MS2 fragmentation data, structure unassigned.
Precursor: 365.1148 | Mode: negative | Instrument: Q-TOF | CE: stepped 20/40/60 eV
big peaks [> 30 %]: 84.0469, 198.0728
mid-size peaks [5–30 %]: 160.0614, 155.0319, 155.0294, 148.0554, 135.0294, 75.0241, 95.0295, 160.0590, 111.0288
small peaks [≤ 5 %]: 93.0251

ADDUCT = [M-H]-
NEUTRAL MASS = 366.1214
PRECURSOR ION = C18H19F2N2O2S-
FRAGMENTS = 155.0319 C8H5F2O-, 148.0554 C9H7FN-, 95.0295 C6H4F-, 84.0469 C4H6NO-, 75.0241 C6H3-
FORMULA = C18H20F2N2O2S
RDBE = 9
GROUPS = urea; benzene ring; morpholine; thiophene; aryl fluoride
SMILES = CCc1ccc(CNC(=O)N2CCOC(c3ccc(F)cc3F)C2)s1
